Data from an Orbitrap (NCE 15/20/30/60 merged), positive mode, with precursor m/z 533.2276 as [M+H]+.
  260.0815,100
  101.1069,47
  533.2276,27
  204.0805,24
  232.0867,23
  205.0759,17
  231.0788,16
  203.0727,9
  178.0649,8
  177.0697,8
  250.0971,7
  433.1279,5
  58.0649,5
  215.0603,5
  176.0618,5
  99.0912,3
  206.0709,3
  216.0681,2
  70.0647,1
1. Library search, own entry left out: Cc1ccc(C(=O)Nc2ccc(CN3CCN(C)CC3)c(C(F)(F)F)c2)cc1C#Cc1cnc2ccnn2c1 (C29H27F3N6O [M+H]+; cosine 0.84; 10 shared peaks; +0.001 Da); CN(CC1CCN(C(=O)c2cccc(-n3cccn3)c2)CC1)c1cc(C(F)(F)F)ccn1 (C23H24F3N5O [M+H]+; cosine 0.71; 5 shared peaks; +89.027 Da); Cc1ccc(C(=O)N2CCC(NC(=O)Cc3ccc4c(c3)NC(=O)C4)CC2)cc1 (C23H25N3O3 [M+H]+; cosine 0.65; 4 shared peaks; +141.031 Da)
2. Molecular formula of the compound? C29H27F3N6O
3. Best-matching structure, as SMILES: Cc1ccc(C(=O)Nc2ccc(CN3CCN(C)CC3)c(C(F)(F)F)c2)cc1C#Cc1cnc2[nH]ncc2c1
